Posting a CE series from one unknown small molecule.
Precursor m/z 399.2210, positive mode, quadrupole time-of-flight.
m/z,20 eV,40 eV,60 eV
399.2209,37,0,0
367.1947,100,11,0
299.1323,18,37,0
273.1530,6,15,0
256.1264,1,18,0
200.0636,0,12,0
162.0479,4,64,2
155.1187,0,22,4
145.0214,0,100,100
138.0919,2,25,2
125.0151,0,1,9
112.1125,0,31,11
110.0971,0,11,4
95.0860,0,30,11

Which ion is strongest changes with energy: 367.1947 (C18H25F2N4O2+) at the low end, 145.0214 (C5H3F2N2O+) at the high end.
adduct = [M+H]+
fragments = 367.1947 C18H25F2N4O2+; 299.1323 C13H17F2N4O2+; 273.1530 C12H19F2N4O+; 256.1264 C12H16F2N3O+; 200.0636 C8H8F2N3O+; 162.0479 C5H6F2N3O+; 155.1187 C8H15N2O+; 145.0214 C5H3F2N2O+
formula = C19H28F2N4O3
smiles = [nH]1nc(C(=O)NC2CCN(C(=O)CC3(OC)CCC3)CC2CC)cc1C(F)F
